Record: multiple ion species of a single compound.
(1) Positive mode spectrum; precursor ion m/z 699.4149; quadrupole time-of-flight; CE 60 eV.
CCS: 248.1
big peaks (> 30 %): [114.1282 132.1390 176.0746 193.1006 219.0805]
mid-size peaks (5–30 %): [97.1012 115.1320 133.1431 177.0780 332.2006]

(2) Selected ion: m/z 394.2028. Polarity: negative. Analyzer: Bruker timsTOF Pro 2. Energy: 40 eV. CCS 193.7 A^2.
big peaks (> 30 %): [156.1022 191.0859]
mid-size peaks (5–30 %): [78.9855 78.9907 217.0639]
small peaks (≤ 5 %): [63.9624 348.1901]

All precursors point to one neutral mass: 349.2038 from 699.4149 as [2M+H]+, 349.2046 from 394.2028 as [M+HCOO]-.
formula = C15H31N3O4S
fragments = from the [M+HCOO]- precursor, 217.0639 C8H13N2O3S-; 191.0859 C7H15N2O2S-; 156.1022 C8H14NO2-; 78.9855 CH3O2S-
smiles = CCC(CC)C(O)CNC(=O)NCC1CCN(S(C)(=O)=O)CC1
